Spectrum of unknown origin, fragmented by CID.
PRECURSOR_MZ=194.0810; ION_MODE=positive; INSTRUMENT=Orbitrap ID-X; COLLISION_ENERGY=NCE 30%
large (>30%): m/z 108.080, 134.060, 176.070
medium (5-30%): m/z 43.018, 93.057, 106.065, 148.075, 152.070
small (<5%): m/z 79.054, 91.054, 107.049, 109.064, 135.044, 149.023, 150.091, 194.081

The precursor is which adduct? [M+H]+. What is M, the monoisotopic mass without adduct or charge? 193.0739. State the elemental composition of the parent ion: C10H12NO3+. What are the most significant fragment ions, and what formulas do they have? 176.070 C10H10NO2+, 148.075 C9H10NO+, 134.060 C8H8NO+, 108.080 C7H10N+, 93.057 C6H7N+. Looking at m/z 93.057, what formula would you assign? C6H7N+. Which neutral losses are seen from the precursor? H2O (water) to 176.070; CH2O2 (formic acid (or H2O + CO)) to 148.075. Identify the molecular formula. C10H11NO3. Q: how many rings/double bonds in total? 6. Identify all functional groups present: carboxylic acid, amide, benzene ring. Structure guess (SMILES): CC(=O)Nc1cccc(C(=O)O)c1C. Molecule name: 3-ACETAMIDO-2-METHYLBENZOIC ACID.
